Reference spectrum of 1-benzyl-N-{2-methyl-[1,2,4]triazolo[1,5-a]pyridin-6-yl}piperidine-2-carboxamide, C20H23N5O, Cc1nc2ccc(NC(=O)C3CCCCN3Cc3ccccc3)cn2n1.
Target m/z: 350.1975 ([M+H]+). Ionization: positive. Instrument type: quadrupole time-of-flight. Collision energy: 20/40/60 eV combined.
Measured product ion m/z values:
strong (>30%): 91.055 [C7H7+] 174.129 [C12H16N+] 350.198 [C20H24N5O+]
medium (5-30%): 239.130
weak (<5%): 84.082 [C5H10N+]
